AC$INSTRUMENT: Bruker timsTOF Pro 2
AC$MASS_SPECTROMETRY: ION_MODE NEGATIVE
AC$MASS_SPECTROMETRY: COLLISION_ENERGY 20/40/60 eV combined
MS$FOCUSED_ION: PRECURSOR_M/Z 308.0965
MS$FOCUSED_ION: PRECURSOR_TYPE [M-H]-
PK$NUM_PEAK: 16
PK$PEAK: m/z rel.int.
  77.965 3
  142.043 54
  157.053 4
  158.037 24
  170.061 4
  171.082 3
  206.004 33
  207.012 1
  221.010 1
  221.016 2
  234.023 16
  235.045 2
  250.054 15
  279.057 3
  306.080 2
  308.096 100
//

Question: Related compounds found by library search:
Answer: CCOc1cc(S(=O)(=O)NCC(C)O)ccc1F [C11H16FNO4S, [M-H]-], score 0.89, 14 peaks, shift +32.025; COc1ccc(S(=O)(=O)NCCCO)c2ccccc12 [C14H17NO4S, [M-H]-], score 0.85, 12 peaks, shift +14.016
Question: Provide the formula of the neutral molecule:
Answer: C15H19NO4S
Question: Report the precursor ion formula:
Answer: C15H18NO4S-
Question: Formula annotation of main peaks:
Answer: 250.054 C12H12NO3S-; 234.023 C11H8NO3S-; 206.004 C10H6O3S-; 142.043 C10H6O-
Question: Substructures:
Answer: alcohol, sulfonamide, benzene ring
Question: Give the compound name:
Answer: 4-ethoxy-N-(2-hydroxypropyl)naphthalene-1-sulfonamide
Question: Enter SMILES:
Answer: CCOc1ccc(S(=O)(=O)NCC(C)O)c2ccccc12
